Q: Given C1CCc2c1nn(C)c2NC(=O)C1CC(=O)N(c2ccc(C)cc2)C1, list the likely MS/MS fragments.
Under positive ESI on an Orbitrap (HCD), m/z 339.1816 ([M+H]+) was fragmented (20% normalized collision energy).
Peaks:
120.081	47
192.113	76
220.108	423
339.181	999
